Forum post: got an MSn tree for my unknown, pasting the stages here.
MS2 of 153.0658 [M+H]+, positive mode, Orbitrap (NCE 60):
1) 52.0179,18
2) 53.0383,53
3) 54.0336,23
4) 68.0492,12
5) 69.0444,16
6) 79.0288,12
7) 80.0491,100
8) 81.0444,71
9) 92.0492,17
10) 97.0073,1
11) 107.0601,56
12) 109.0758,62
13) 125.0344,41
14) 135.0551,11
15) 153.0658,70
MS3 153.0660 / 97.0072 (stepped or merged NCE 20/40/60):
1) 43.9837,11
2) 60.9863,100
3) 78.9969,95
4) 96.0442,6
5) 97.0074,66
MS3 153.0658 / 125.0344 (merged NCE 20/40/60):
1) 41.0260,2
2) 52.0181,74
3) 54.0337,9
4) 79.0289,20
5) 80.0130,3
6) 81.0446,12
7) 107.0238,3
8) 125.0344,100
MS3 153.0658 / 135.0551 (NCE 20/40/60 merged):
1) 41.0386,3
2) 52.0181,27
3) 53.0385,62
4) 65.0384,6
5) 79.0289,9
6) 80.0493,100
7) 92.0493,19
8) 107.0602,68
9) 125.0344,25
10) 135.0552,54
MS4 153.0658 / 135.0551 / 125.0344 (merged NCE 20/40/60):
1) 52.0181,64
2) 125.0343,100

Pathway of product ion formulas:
C7H9N2O2+, minus C2H4 gives C5H5N2O2+
C7H9N2O2+, minus H2O gives C7H7N2O+
Give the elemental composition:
C7H8N2O2
Inferred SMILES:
O=C(O)c1cnc2n1CCC2
